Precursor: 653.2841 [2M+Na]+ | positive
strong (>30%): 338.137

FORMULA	C18H21NO4
FRAGMENTS	338.137 C18H21NNaO4+
INSTRUMENT	Bruker timsTOF Pro 2
COLLISION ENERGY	20 eV
CCS	243.6
